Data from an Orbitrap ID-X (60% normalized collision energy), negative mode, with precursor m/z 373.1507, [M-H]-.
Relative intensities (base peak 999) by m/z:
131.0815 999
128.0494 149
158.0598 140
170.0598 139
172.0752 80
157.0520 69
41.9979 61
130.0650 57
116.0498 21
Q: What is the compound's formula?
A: C18H22N4O5
Q: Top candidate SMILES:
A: CC(=O)c1cn(CC(=O)NC(CCCNC(N)=O)C(=O)O)c2ccccc12
